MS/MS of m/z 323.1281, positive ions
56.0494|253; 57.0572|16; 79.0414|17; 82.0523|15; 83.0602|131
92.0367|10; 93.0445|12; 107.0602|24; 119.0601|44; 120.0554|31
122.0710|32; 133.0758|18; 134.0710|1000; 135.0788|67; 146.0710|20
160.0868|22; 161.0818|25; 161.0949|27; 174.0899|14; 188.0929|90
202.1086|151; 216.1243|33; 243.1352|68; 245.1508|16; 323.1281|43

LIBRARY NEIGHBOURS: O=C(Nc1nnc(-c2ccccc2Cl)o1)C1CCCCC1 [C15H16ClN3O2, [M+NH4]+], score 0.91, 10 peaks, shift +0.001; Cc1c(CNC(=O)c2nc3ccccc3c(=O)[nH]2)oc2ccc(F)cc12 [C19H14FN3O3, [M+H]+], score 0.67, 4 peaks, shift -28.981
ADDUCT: [M+H]+
FORMULA: C13H18N6O2S
FRAGMENTS: 202.1086 C10H12N5+; 188.0929 C9H10N5+; 134.0710 C7H8N3+; 83.0602 C4H7N2+; 56.0494 C3H6N+
GROUPS: sulfonamide, piperazine, imidazole
SMILES: Cc1nccn1-c1ccc(N2CCN(S(C)(=O)=O)CC2)nn1
INSTRUMENT: Orbitrap ID-X
COLLISION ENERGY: 60% (normalized)
